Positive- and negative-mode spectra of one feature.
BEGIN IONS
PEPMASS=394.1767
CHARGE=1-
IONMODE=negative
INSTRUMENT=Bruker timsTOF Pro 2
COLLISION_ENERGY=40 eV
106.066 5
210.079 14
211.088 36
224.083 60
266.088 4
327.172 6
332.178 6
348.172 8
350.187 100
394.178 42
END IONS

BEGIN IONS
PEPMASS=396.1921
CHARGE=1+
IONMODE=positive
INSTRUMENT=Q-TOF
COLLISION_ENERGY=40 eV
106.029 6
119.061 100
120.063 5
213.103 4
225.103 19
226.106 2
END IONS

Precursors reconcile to 395.1840 from 394.1767 as [M-H]-, 395.1848 from 396.1921 as [M+H]+.
- What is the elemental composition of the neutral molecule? C22H25N3O4
- Fragment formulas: from the [M+H]+ precursor, 225.103 C14H13N2O+; 213.103 C13H13N2O+; 119.061 C7H7N2+; 106.029 C6H4NO+
- Tentative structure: CN(C(=O)c1ccncc1)c1ccc(CNC(=O)C2CCC(C(=O)O)CC2)cc1
